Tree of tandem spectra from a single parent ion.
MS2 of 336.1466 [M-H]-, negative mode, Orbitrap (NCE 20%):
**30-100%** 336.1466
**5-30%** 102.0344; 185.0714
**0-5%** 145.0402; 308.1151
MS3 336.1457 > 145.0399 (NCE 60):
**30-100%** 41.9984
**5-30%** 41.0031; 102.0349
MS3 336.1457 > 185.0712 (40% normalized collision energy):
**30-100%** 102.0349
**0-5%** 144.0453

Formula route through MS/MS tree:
C18H18N5O2- -(C10H13N3O)-> C8H5N2O-
C18H18N5O2- -(C7H9N3O)-> C11H9N2O-
1. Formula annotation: C18H19N5O2
2. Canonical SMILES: CCOc1nccnc1N1CCC(NC(=O)c2ccc(C#N)cc2)C1
3. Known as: 4-CYANO-N-[1-(3-ETHOXYPYRAZIN-2-YL)PYRROLIDIN-3-YL]BENZAMIDE
